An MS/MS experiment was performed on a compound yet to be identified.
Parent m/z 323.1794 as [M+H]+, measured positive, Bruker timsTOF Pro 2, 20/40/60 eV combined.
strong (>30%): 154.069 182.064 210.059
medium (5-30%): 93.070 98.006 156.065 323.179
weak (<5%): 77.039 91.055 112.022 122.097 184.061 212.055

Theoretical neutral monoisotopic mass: 322.1715. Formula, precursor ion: C17H27N2O2S+. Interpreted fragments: 210.059 C10H12NO2S+, 182.064 C9H12NOS+, 154.069 C8H12NS+. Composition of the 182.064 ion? C9H12NOS+. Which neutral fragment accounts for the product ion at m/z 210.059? C7H15N. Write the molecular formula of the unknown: C17H26N2O2S. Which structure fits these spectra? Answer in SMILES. O=C(Cn1c2c(sc1=O)CCCCC2)NC1CCCCCC1.
